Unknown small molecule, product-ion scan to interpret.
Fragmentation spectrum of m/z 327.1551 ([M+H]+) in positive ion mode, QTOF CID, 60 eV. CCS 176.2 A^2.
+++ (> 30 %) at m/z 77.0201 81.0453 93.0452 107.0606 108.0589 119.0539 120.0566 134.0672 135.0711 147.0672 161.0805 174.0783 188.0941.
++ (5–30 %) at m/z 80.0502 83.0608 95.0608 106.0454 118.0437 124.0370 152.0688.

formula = C14H17F3N6
smiles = CC(N1CCN(c2cncc(-n3cccn3)n2)CC1)C(F)(F)F
